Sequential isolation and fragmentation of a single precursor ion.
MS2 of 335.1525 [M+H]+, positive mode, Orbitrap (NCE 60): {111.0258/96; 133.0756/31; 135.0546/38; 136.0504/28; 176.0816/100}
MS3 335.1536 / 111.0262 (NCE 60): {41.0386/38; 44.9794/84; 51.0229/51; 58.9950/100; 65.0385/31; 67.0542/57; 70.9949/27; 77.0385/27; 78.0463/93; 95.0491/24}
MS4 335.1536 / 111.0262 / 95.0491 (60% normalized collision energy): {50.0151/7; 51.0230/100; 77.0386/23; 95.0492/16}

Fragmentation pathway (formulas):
C16H23N4O2S+, minus C10H16N4O2 gives C6H7S+
Question: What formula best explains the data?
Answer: C16H22N4O2S
Question: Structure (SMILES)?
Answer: Cc1ccc(CN(C)C(=O)Nc2cc(C3CCCO3)nn2C)s1
